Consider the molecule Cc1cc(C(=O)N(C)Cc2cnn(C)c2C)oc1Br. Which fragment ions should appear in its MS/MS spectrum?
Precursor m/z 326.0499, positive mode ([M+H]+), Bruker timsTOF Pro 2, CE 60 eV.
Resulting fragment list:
# dominant
109.0765, 130.9494
# intermediate
80.0499, 186.9393
# minor
82.0657
